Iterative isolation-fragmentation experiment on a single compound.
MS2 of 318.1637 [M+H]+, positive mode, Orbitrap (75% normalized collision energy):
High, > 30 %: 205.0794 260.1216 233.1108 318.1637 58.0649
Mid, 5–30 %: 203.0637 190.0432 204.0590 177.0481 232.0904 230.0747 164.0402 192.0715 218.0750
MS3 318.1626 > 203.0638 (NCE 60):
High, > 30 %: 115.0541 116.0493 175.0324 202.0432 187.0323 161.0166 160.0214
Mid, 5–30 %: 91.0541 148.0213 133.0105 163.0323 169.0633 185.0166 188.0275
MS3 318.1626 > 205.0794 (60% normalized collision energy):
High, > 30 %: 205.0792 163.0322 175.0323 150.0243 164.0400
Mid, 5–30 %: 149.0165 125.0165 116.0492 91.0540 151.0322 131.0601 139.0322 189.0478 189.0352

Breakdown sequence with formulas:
C17H24N3OS+ -(C6H13NO)-> C11H11N2S+
C17H24N3OS+ -(C6H11NO)-> C11H13N2S+
Formula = C17H23N3OS
Smiles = c1nc(N2CC(C)OC(C)C2)c2c3c(sc2n1)CCCCC3
